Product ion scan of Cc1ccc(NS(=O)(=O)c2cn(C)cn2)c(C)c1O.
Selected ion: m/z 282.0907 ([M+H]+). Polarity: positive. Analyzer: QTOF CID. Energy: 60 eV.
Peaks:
strong (>30%): 136.0763 [C8H10NO+] 122.0606 [C7H8NO+] 108.0813 [C7H10N+]
medium (5-30%): 94.0656 [C6H8N+] 91.0547 [C7H7+] 120.0811 [C8H10N+] 93.0576 [C6H7N+] 118.0656 [C8H8N+]
